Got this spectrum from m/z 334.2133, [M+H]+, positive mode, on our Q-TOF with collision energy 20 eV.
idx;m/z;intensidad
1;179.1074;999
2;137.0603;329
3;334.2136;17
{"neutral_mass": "333.2052", "candidate_formulas": "C15H28FN3O4 (-1.1 ppm), C18H27N3O3 (+2.3 ppm), C17H32ClNO3 (-3.1 ppm), C13H28ClN7O (+4.9 ppm), C16H24FN7 (-5.1 ppm); 18 CHNOPSFCl formulas within 10 ppm", "formula": "C18H27N3O3", "fragments": "179.1074 C11H15O2+, 137.0603 C8H9O2+", "groups": "methoxy, tertiary amine, urea, benzene ring, piperidine", "smiles": "COc1ccc(CN2CCC3C(C2)NC(=O)N3C)c(OC(C)C)c1"}
